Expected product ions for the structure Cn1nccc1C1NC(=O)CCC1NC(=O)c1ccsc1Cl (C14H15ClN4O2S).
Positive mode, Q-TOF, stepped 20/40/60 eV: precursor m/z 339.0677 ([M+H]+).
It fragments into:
72.9846:3 81.9877:3[C4H2S+] 95.0608:6[C5H7N2+] 116.9564:9[C4H2ClS+] 136.0874:3[C7H10N3+] 144.9512:100[C5H2ClOS+] 150.1029:2[C8H12N3+] 177.1137:16[C9H13N4+] 178.0992:16 257.0151:2[C10H10ClN2O2S+] 304.0311:3[C14H11ClN3OS+] 322.0414:4[C14H13ClN3O2S+] 339.0679:8[C14H16ClN4O2S+]
